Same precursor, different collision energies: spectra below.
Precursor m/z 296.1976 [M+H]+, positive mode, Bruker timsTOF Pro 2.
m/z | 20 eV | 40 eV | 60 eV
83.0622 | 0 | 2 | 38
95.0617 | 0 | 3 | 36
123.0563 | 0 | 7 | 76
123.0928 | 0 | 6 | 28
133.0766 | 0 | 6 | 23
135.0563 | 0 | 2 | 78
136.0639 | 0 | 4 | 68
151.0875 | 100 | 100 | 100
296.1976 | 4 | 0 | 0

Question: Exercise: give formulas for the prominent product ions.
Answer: 151.0875 C8H11N2O+, 136.0639 C7H8N2O+, 135.0563 C7H7N2O+, 133.0766 C8H9N2+, 123.0928 C7H11N2+, 123.0563 C6H7N2O+, 83.0622 C4H7N2+
Question: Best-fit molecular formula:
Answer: C15H25N3O3
Question: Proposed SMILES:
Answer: Cc1n[nH]c(C(C)C)c1C(=O)NCC(O)C1CCOCC1
